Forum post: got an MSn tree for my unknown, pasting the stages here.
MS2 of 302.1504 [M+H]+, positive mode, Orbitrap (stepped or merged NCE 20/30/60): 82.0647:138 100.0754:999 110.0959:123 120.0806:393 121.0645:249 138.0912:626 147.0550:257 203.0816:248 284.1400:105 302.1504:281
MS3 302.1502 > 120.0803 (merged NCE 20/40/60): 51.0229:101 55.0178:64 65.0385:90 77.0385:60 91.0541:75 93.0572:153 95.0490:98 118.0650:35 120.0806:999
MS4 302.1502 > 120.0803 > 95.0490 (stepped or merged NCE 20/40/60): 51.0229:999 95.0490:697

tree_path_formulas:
C16H20N3O3+ -(C8H10N2O3)-> C8H10N+
Assigned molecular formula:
C16H19N3O3
Classify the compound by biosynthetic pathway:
Alkaloids / Anthranilic acid alkaloids / Quinazoline alkaloids
Best-matching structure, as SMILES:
c12ccccc1ncn(CC(=O)CC1NCCCC1O)c2=O
Molecule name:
Febrifugine
Most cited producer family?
Hydrangeaceae
